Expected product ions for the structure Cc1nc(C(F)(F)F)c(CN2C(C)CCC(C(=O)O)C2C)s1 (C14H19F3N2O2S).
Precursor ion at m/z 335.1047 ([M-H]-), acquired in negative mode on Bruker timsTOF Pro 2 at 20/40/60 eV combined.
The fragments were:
x: [124.968, 156.103, 165.995, 168.103, 231.096, 251.103, 291.115, 295.093, 315.099, 335.106]
I: [100, 13, 56, 2, 8, 5, 3, 8, 21, 54]
ann: [null, "C8H14NO2-", "C5H3F3NS-", "C9H14NO2-", "C13H15N2S-", "C13H16FN2S-", "C13H18F3N2S-", "C14H16FN2O2S-", "C14H17F2N2O2S-", "C14H18F3N2O2S-"]
CCS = 176.8
